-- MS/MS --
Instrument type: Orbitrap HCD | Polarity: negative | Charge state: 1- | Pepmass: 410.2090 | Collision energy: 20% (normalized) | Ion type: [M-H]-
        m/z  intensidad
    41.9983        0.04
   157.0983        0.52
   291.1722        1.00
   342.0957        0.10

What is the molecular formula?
C23H29N3O4
Loss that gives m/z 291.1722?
C7H5NO
Are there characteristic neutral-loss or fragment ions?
41.9983 = cyanate
Annotated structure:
COc1ccc(CCNC(=O)NC2CCCC(OC(=O)Nc3ccccc3)C2)cc1
